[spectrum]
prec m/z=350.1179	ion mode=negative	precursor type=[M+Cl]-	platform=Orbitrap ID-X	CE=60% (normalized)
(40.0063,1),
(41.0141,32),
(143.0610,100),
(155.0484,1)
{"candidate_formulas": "C19H17N5 (+0.3 ppm), C11H18F5N5 (+0.8 ppm), C13H24F3NO2S (+1.6 ppm), C11H21N7O2S (+2.4 ppm), C16H18FN5O (-3.3 ppm); 17 CHNOPSFCl formulas within 5 ppm", "formula": "C19H17N5", "smiles": "CC(N=C(NC#N)Nc1cccc2ncccc12)c1ccccc1"}
